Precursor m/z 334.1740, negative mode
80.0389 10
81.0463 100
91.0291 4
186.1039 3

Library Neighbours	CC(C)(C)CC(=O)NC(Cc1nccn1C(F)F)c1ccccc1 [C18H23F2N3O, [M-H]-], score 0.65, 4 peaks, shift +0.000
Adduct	[M-H]-
Candidate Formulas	C18H23F2N3O (+1.1 ppm), C11H20F3N9 (+5.7 ppm), C17H25N3O4 (-9.6 ppm), C10H24F3N5O4 (+9.7 ppm); 28 CHNOPSFCl formulas within 10 ppm
Formula	C18H23F2N3O
Fragments	91.0291 C5H3N2-, 81.0463 C4H5N2-
Groups	amide, benzene ring, imidazole
Name	N-{2-[1-(difluoromethyl)-1H-imidazol-2-yl]-1-phenylethyl}-4-methylpentanamide
Smiles	CC(C)CCC(=O)NC(Cc1nccn1C(F)F)c1ccccc1
Instrument	Bruker timsTOF Pro 2
Collision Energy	60 eV
Ccs	180.3
